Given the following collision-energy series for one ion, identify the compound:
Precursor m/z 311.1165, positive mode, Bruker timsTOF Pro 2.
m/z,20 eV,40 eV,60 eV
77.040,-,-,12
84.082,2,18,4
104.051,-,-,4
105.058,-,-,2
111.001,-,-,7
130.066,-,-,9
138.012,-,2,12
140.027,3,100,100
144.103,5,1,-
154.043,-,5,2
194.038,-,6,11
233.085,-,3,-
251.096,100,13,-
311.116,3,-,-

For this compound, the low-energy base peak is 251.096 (C13H16ClN2O+) and the high-energy base peak is 140.027 (C7H7ClN+).
ADDUCT: [M+H]+
FORMULA: C15H19ClN2O3
SMILES: CCC(NC1CCN(c2ccccc2Cl)C1=O)C(=O)OC
